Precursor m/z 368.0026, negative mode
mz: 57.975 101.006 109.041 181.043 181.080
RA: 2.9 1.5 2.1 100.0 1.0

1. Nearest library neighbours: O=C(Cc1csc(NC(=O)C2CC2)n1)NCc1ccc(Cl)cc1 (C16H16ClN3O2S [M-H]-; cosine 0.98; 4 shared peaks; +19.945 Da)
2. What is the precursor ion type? [M-H]-
3. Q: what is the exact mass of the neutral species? 369.0106
4. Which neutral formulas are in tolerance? C9H14ClF2NO8S (+0.6 ppm), C8H12ClF3N3O6P (-1.5 ppm), C15H13Cl2N3O2S (-1.8 ppm), C8H10Cl2FN9OS (+2.3 ppm), C10H16Cl2F2NO5P (-3.4 ppm); 81 CHNOPSFCl formulas within 5 ppm
5. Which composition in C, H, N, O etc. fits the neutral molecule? C15H13Cl2N3O2S
6. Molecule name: N-(4-{[(3,4-dichlorophenyl)carbamoyl]methyl}-1,3-thiazol-2-yl)cyclopropanecarboxamide
7. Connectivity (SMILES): O=C(Cc1csc(NC(=O)C2CC2)n1)Nc1ccc(Cl)c(Cl)c1
8. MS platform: Orbitrap ID-X
9. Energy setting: NCE 30%
